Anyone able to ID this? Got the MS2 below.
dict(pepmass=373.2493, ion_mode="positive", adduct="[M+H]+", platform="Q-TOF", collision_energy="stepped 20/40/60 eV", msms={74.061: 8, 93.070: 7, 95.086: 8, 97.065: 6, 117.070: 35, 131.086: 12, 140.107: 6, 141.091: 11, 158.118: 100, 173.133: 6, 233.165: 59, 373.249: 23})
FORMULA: C22H32N2O3
SMILES: CC(C)C1CC(CNC(=O)NC2CCOC3(CCOC3)C2)c2ccccc21
